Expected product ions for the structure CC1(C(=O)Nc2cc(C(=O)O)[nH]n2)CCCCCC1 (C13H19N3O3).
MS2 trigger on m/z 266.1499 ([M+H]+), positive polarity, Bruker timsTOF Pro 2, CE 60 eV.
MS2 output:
(67.0552 6)
(69.0706 90)
(82.0408 22)
(83.0859 3)
(110.0355 100)
(111.1177 5)
(120.0197 11)
